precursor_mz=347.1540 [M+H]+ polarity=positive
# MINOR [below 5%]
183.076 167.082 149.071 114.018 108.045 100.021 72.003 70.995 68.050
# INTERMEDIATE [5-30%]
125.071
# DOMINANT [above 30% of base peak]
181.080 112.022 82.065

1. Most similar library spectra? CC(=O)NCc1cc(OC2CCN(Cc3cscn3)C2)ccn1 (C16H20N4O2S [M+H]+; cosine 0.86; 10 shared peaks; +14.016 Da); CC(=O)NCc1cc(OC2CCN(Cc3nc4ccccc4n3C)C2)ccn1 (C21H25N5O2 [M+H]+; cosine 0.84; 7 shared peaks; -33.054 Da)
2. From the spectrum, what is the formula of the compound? C17H22N4O2S
3. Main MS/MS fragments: 181.080 C9H13N2S+; 112.022 C5H6NS+; 82.065 C5H8N+
4. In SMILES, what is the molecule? CC(=O)NCc1cc(OC2CCN(Cc3nc(C)cs3)C2)ccn1
5. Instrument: Bruker timsTOF Pro 2
6. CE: 40 eV
7. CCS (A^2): 180.5
